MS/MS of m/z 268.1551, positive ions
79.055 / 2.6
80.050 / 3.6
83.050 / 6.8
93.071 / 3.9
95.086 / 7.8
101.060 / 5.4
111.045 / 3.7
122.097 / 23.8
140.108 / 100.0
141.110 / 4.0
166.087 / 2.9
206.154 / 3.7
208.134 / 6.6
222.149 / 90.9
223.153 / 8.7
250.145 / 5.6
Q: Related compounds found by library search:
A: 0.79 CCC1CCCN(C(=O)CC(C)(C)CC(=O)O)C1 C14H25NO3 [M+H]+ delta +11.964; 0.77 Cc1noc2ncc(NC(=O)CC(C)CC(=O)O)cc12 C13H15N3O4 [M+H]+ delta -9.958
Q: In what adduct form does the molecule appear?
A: [M+H]+
Q: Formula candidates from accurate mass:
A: C7H21N7O2S (+0.3 ppm), C15H17N5 (-2.1 ppm), C14H21NO4 (+2.9 ppm), C12H26FNS2 (-4.7 ppm), C9H22ClN5O2 (+6.1 ppm); 13 CHNOPSFCl formulas within 10 ppm
Q: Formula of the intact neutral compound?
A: C14H21NO4
Q: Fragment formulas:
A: 222.149 C13H20NO2+; 140.108 C8H14NO+; 122.097 C8H12N+
Q: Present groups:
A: carboxylic acid; amide; pyrrolidine
Q: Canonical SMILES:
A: O=C(O)CCCCC(=O)N1CC2C3CCC(O3)C2C1
Q: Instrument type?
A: Bruker timsTOF Pro 2
Q: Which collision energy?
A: 40 eV
Q: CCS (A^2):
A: 158.4
